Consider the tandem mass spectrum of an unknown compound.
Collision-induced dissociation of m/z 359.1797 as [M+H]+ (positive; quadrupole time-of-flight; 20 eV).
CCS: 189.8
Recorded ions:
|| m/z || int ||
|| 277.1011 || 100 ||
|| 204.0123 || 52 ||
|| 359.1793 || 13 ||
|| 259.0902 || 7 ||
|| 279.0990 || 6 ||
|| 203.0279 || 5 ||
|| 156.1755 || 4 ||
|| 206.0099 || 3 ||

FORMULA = C20H26N2O2S
NAME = N-cyclohexyl-N-(2-methylpropyl)-2-oxo-6-(thiophen-2-yl)-1,2-dihydropyridine-3-carboxamide
SMILES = CC(C)CN(C(=O)c1ccc(-c2cccs2)[nH]c1=O)C1CCCCC1
